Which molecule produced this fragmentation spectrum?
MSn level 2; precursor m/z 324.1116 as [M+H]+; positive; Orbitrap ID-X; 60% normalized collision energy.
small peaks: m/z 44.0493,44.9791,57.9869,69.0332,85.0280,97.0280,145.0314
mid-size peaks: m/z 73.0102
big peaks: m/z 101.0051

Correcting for [M+H]+, the parent compound comes out at 324.1116 - 1.0073 = 323.1043 Da.
Elemental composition C12H21NO7S (+1.4 ppm, RDBE 3), picked from 28 formulas within 5 ppm.
Working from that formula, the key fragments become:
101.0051 C4H5OS+, loss of C8H17NO6
85.0280 C4H5O2+, loss of C8H17NO5S
73.0102 C3H5S+, loss of C9H17NO7
These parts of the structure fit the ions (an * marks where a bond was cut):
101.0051 *C(=O)C=CSC
73.0102 *C=CSC
Class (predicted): Fatty Acyls
Final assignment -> Entadamide-a-beta-d-glucopyranoside, C12H21NO7S, CSC=CC(=O)NCCOC1OC(CO)C(O)C(O)C1O
Stereochemistry: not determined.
